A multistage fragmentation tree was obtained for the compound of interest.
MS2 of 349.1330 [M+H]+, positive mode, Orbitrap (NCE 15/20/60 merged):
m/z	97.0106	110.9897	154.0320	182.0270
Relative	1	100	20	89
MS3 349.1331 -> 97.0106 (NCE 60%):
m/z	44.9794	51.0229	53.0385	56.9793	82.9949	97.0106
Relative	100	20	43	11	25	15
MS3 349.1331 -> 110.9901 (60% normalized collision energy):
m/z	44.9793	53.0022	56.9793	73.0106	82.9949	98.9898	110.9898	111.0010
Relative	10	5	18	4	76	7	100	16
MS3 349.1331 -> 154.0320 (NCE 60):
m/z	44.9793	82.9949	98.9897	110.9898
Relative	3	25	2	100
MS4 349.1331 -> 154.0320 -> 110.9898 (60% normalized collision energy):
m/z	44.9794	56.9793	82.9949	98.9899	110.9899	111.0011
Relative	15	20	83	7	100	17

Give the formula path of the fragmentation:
C16H21N4O3S+ -(C11H18N4O2)-> C5H3OS+
C16H21N4O3S+ -(C9H13N3O2)-> C7H8NOS+ -(C2H5N)-> C5H3OS+
1. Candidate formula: C16H20N4O3S
2. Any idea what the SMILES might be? Cc1noc(C2CCN(C(=O)CN(C)C(=O)c3cccs3)CC2)n1
